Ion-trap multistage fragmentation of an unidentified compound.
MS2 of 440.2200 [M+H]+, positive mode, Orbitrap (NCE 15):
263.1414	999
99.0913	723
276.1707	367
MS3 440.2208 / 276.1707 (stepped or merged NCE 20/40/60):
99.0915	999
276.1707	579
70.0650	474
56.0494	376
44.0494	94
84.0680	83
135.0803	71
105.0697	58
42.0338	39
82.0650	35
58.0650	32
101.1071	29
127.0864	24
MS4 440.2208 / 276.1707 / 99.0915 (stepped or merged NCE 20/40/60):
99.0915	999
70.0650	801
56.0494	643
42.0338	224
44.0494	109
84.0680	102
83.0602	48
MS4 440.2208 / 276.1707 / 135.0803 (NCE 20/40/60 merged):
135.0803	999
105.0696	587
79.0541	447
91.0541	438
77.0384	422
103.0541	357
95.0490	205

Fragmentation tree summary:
C22H27FN7O2+, minus C7H5FN4 gives C15H22N3O2+, minus C10H11NO2 gives C5H11N2+
C22H27FN7O2+, minus C7H5FN4 gives C15H22N3O2+, minus C6H11N3O gives C9H11O+
FORMULA: C22H26FN7O2
SMILES: COc1ccc(CCNC(=O)N2CCN(Cc3nnnn3-c3cccc(F)c3)CC2)cc1
